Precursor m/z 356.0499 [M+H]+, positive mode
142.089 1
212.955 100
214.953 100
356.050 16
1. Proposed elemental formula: C15H18BrNO4
2. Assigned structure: Brc1cc2c(cc1CN1CCOC3CCOCC31)OCO2
3. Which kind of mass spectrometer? Bruker timsTOF Pro 2
4. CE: 20 eV
5. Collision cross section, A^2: 166.8
